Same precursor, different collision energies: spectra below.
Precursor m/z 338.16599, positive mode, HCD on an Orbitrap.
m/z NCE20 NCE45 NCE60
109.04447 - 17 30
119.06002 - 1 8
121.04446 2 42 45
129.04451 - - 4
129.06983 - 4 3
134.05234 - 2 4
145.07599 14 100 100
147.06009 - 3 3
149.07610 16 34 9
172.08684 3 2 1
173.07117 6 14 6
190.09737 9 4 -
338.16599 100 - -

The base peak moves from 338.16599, C20H21FN3O+, at the lowest energy to 145.07599, C9H9N2+, at the highest.
ADDUCT	[M+H]+
FRAGMENTS	173.07117 C10H9N2O+, 149.07610 C10H10F+, 145.07599 C9H9N2+, 121.04446 C8H6F+, 109.04447 C7H6F+
FORMULA	C20H20FN3O
SMILES	Cc1cccn2c(CC(=O)NCC3(c4ccc(F)cc4)CC3)cnc12
